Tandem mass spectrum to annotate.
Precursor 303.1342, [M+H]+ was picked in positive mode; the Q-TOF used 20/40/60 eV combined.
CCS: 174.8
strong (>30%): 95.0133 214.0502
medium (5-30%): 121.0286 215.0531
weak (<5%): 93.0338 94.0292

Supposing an [M+H]+ ion, M works out to 303.1342 - 1.0073 = 302.1269 Da.
How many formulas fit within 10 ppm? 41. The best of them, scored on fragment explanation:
C16H18N2O4 +0.9 ppm, 94%
C9H18N8O2S -1.4 ppm, 94%
C11H19ClN6O2 +3.7 ppm, 94%
Coverage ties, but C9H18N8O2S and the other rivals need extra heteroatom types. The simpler C16H18N2O4 is right (+0.9 ppm; RDBE 9).
Breaking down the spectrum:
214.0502 C12H8NO3+, loss of C4H11NO
95.0133 C5H3O2+, loss of C11H16N2O2
Which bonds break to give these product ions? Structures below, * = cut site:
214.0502 *C(=O)c1ccc(NC(=O)c2ccco2)cc1
95.0133 *C(=O)c1ccco1
Compound: CCC(CO)NC(=O)c1ccc(NC(=O)c2ccco2)cc1; Formula: C16H18N2O4
Closely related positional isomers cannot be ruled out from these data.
